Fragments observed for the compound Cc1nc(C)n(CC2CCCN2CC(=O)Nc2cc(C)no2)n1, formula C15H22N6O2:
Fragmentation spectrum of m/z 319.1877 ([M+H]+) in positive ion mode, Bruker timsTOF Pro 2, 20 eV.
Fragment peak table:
96.082 5 C6H10N+
124.076 7 C7H10NO+
141.103 2 C7H13N2O+
193.145 5 C10H17N4+
222.124 100 C11H16N3O2+
319.188 14 C15H23N6O2+
Collision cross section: 167.9
